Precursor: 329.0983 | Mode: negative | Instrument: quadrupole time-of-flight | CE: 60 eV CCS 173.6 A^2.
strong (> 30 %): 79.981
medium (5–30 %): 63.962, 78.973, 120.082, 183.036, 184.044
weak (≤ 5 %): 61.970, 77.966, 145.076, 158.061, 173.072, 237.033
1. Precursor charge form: [M-H]-
2. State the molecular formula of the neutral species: C14H19FN2O4S
3. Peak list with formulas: 184.044 C8H10NO2S-, 79.981 H2NO2S-, 78.973 HNO2S-
4. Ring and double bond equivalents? 6
5. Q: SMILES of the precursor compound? O=S(N)(=O)c1cc(C)c(C)c(C(=O)N2CC(F)CC2CO)c1
